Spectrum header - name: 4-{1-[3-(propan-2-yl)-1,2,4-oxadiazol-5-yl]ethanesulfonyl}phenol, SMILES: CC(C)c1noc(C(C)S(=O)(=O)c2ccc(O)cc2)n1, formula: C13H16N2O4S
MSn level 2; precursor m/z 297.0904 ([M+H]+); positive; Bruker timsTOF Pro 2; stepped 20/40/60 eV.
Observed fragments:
297.0902;511 C13H17N2O4S+
213.0221;385
156.9959;1000 C6H5O3S+
141.0007;443 C6H5O2S+
140.0949;763 C7H12N2O+
121.0650;728
121.0309;316
93.0337;534 C6H5O+
CCS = 164.2
